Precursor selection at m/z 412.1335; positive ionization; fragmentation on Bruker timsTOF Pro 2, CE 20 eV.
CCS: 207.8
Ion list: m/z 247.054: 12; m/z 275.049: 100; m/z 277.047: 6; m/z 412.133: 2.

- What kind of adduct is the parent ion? [M+H]+
- What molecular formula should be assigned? C21H21N3O4S
- Annotated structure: CCOc1ccc(NC(=O)CSc2nccn(-c3ccc(OC)cc3)c2=O)cc1
